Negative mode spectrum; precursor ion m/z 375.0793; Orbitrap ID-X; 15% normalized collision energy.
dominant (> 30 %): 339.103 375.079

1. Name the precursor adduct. [M+Cl]-
2. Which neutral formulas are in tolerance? C21H18F2S (+0.5 ppm), C9H19F3N2O8 (+1.6 ppm), C16H16N6OS (-2.2 ppm), C17H22Cl2N2O (-3.0 ppm), C11H19F2N4O4P (-3.8 ppm); 43 CHNOPSFCl formulas within 5 ppm
3. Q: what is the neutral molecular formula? C16H16N6OS
4. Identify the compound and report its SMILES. Cc1nnc(N2CC(NC(=O)c3cccc(-n4cccn4)c3)C2)s1
